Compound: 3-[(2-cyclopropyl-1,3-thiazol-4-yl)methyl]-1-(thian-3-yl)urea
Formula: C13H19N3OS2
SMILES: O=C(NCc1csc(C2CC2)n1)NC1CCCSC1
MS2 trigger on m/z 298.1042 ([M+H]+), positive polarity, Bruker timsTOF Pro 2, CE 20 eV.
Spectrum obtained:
101.0427 23 C5H9S+
118.0693 2 C5H12NS+
138.0376 66 C7H8NS+
155.0643 100 C7H11N2S+
181.0435 50 C8H9N2OS+
298.1050 15 C13H20N3OS2+
